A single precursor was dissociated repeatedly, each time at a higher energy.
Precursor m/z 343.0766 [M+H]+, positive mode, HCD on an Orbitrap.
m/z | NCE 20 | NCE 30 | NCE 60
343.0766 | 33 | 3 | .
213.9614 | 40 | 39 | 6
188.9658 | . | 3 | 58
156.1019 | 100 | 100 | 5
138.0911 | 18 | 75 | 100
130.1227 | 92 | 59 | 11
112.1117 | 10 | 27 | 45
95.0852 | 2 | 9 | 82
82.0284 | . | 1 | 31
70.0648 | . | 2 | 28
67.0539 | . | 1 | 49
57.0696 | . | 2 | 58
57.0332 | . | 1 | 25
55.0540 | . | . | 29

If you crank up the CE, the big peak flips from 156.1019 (C8H14NO2+) to 138.0911 (C8H12NO+).
- Interpreted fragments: 213.9614 C6H5BrN3O+, 156.1019 C8H14NO2+, 138.0911 C8H12NO+, 130.1227 C7H16NO+, 112.1117 C7H14N+, 95.0852 C7H11+, 82.0284 C4H4NO+, 70.0648 C4H8N+
- Formula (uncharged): C13H19BrN4O2
- Compound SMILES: CC1(C)CN(C(=O)NCc2ncc(Br)cn2)CCC1O
